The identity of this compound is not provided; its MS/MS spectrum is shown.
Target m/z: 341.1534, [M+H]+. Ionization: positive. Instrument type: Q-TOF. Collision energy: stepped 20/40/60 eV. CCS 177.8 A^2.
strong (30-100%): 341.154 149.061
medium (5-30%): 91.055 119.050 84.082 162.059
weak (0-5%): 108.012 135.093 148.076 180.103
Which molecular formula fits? C16H24N2O4S. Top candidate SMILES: COC(=O)c1ccccc1CN(C)C1CCN(S(C)(=O)=O)CC1.
